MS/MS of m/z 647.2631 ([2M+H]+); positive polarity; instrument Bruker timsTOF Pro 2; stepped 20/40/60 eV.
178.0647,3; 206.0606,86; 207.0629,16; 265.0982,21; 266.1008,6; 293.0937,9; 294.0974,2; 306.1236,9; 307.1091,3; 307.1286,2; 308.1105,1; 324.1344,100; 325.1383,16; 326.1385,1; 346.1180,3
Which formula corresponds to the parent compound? C18H17N3O3
Elemental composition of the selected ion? C36H35N6O6+
Rings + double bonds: 12
Structure, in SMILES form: CNC(=O)C(O)CNC(=O)c1ccccc1-c1ccccc1C#N
